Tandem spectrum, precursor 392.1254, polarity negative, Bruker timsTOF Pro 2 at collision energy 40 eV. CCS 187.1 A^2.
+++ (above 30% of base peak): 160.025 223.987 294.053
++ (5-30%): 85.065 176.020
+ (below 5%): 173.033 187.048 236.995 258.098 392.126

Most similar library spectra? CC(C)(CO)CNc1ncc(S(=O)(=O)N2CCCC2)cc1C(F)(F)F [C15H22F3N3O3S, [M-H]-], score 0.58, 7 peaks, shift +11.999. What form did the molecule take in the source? [M-H]-. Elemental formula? C16H22F3N3O3S. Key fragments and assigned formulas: 294.053 C10H11F3N3O2S-; 223.987 C6H3F3N2O2S-; 85.065 C5H9O-. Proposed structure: O=S(=O)(c1cnc(NCCC2(O)CCC2)c(C(F)(F)F)c1)N1CCCC1.
